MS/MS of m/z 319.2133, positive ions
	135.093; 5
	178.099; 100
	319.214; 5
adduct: [M+H]+
candidate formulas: C10H26N10S (-0.7 ppm), C17H26N4O2 (+1.4 ppm), C17H34OS2 (+2.9 ppm), C12H27ClN8 (+4.1 ppm), C16H31ClN2O2 (-4.3 ppm); 15 CHNOPSFCl formulas within 10 ppm
formula: C17H26N4O2
smiles: C1N(C(=O)NCc2cnc3n2CCCC3)CCC12CCOCC2
instrument: Bruker timsTOF Pro 2
collision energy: 40 eV
ccs: 184.7
